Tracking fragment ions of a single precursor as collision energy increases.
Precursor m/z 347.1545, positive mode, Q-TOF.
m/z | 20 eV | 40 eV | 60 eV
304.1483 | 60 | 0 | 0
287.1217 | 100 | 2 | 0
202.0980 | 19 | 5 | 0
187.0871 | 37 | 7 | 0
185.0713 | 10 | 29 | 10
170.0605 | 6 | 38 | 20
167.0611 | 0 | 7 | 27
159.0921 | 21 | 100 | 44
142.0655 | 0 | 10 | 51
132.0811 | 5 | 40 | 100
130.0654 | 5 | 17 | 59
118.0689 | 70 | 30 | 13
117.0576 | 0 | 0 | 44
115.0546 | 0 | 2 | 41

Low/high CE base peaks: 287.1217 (C16H19N2OS+) / 132.0811 (C9H10N+).
- Ion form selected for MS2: [M+H]+
- Molecular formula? C17H22N4O2S
- Report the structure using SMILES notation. c1[nH]c2ccccc2c1CC(NC(N)=O)C(=O)N1CCC(SC)C1
